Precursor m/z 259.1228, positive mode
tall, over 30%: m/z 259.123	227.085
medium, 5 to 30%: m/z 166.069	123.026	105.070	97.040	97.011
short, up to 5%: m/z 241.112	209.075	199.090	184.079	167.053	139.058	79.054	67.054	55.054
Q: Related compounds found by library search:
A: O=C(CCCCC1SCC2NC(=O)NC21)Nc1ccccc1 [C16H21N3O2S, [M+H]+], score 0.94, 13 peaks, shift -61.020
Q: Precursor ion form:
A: [M+H]+
Q: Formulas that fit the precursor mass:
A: C10H15F5N2 (-0.1 ppm), C18H14N2 (-0.7 ppm), C10H18N4O2S (+1.8 ppm); 7 CHNOPSFCl formulas within 5 ppm
Q: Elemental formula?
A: C10H18N4O2S
Q: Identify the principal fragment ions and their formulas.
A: 241.112 C10H17N4OS+; 227.085 C10H15N2O2S+; 199.090 C9H15N2OS+; 166.069 C9H12NS+; 123.026 C7H7S+; 97.040 C4H5N2O+; 97.011 C5H5S+; 79.054 C6H7+
Q: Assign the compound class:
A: Organoheterocyclic compounds / Biotin and derivatives
Q: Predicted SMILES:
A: NNC(=O)CCCCC1SCC2NC(=O)NC21
Q: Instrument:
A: Orbitrap ID-X, MSn scans merged into one pseudo-MS2
Q: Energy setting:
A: stepped or merged NCE 20/30/40/60
